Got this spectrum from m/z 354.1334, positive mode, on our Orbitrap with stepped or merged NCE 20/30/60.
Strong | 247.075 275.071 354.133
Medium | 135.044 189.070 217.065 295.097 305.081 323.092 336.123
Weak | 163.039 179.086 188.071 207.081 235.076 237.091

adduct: [M+H]+
formula: C20H19NO5
np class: Alkaloids / Tyrosine alkaloids / Isoquinoline alkaloids
name: Chelidonine
smiles: CN1Cc2c(ccc3c2OCO3)C2C(O)Cc3cc4c(cc3C21)OCO4
